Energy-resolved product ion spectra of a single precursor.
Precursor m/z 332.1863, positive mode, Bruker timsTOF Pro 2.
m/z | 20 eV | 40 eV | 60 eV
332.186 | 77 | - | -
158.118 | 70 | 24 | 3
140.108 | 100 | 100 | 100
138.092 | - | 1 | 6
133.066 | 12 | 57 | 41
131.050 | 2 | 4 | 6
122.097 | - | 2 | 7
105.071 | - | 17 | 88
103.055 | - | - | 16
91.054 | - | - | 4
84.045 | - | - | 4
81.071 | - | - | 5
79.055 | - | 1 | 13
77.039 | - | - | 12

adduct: [M+H]+
formula: C19H25NO4
smiles: O=C(O)CCC1CCCCN1C(=O)CC1CCOc2ccccc21
